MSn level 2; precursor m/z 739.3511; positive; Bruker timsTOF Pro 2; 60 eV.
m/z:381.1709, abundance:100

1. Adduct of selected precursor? [2M+Na]+
2. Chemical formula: C19H23FN4O2
3. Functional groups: amide; methoxy; benzene ring; pyrrolidine; pyrimidine; aryl fluoride
4. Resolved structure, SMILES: COC1CC(CNC(=O)c2cc(C)ccc2F)N(c2cc(C)ncn2)C1
